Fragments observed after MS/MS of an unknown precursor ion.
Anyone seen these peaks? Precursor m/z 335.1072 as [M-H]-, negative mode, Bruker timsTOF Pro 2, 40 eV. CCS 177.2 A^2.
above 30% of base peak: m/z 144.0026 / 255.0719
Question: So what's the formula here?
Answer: C16H18ClFN4O
Question: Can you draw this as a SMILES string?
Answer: O=C(Nc1ccc(F)c(Cl)c1)C1CCN(Cc2c[nH]cn2)CC1
